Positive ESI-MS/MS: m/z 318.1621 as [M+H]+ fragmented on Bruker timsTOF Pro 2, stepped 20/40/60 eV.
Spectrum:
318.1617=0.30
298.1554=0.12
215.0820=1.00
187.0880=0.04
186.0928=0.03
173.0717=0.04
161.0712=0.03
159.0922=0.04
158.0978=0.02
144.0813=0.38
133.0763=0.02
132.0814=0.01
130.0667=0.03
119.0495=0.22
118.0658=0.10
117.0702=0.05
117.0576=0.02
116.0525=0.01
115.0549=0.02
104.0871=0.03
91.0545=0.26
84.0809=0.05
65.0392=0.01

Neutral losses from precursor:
FH (hydrogen fluoride) to 298.1554
Chemical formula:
C17H20FN3O2
Which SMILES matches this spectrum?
C(Cc1nnc(-c2ccc(C)cc2)o1)C(=O)N1CCC(C)(F)C1
Chemical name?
1-(3-fluoro-3-methylpyrrolidin-1-yl)-3-[5-(4-methylphenyl)-1,3,4-oxadiazol-2-yl]propan-1-one
